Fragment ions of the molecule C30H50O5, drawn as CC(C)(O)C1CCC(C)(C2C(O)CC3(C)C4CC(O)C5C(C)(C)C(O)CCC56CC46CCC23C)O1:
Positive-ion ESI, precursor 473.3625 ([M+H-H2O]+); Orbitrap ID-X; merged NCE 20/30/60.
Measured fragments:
# ++ 5-30%
43.0178 [C2H3O+]; 55.0541 [C4H7+]; 71.0489 [C4H7O+]; 81.0697 [C6H9+]; 85.0645 [C5H9O+]; 95.0853 [C7H11+]; 97.1009 [C7H13+]; 107.0853 [C8H11+]; 109.1010 [C8H13+]; 119.0853 [C9H11+]; 123.1166 [C9H15+]; 125.0959 [C8H13O+]; 127.1117 [C8H15O+]; 147.1167 [C11H15+]
# +++ 30-100%
143.1065 [C8H15O2+]
